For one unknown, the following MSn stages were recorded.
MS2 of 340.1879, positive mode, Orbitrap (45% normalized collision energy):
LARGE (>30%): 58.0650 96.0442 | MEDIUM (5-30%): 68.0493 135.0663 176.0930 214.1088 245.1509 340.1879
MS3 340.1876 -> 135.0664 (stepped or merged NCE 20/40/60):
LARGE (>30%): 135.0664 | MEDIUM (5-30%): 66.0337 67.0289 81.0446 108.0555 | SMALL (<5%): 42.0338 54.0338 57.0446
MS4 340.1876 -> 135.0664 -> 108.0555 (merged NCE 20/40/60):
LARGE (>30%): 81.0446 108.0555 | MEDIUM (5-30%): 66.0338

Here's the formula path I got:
C17H22N7O+ -(C11H15N3O)-> C6H7N4+ -(CHN)-> C5H6N3+
Q: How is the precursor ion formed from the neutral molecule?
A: [M+H]+
Q: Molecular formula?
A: C17H21N7O
Q: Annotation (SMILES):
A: Cc1cc(CN2CC3CN(c4ncnc5c4ncn5C)CC3C2)on1
